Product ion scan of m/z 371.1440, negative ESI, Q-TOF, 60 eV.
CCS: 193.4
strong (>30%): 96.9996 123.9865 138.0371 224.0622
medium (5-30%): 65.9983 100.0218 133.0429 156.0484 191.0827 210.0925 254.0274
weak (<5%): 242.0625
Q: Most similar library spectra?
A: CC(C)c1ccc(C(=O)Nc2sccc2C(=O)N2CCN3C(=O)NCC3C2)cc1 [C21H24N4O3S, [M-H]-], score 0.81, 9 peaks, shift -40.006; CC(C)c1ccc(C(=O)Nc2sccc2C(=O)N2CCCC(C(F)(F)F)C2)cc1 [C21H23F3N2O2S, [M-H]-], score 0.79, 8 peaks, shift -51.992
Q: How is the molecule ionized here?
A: [M-H]-
Q: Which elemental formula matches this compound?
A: C20H24N2O3S
Q: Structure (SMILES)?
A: CC(C)c1ccc(C(=O)Nc2sccc2C(=O)N2CCC(O)CC2)cc1
Q: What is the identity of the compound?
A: N-[3-(4-hydroxypiperidine-1-carbonyl)thiophen-2-yl]-4-(propan-2-yl)benzamide
